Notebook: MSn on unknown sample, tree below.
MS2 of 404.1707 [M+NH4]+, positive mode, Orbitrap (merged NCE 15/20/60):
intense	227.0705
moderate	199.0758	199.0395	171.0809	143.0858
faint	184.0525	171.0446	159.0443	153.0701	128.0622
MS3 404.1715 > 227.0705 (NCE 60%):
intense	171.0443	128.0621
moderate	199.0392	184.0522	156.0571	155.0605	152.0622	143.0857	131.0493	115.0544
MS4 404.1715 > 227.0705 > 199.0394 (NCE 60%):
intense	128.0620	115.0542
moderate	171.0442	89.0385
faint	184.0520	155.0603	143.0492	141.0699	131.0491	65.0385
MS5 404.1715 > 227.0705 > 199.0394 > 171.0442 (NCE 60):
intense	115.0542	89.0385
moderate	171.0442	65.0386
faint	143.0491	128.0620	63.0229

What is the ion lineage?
C21H26NO7+ -(C7H15NO4)-> C14H11O3+ -(C2H4)-> C12H7O3+ -(CO)-> C11H7O2+
1. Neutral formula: C21H22O7
2. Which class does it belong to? Coumarins and derivatives / Pyranocoumarins
3. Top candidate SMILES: CC=C(C)C(=O)OC1C(OC(C)=O)c2c(ccc3ccc(=O)oc23)OC1(C)C
4. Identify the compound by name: DL-Praeruptorin A
5. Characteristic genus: Peucedanum
